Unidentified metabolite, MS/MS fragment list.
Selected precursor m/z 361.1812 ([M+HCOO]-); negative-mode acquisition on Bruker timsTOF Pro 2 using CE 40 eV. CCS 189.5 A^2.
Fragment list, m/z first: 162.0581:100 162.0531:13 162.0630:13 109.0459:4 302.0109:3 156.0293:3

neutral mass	316.1821
precursor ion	C16H29N2O5S-
formula	C15H28N2O3S
rdbe	3
groups	sulfone, urea
smiles	CC(C)(NC(=O)NCC1CCS(=O)(=O)CC1)C1CCCC1
